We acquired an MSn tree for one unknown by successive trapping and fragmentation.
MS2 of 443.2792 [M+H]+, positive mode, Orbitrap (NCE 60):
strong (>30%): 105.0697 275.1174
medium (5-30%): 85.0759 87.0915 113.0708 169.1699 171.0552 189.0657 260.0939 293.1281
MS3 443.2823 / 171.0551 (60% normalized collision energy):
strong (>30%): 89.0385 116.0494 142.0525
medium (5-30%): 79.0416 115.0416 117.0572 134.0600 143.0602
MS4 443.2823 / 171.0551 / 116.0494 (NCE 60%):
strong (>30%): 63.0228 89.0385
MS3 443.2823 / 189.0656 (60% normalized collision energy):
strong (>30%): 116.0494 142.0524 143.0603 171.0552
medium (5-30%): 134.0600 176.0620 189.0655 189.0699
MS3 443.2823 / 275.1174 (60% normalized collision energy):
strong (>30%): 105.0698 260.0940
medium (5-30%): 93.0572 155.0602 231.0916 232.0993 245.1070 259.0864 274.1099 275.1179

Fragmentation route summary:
C28H35N4O+, minus C18H28N2 gives C10H7N2O+, minus C2HNO gives C8H6N+
C28H35N4O+, minus C10H20N2 gives C18H15N2O+
formula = C28H34N4O
smiles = Cc1ccc(Cn2cc(-c3ccncc3)cc2C(=O)N2CCN(C3CCCCC3)CC2)cc1
name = 1-CYCLOHEXYL-4-{1-[(4-METHYLPHENYL)METHYL]-4-(PYRIDIN-4-YL)-1H-PYRROLE-2-CARBONYL}PIPERAZINE
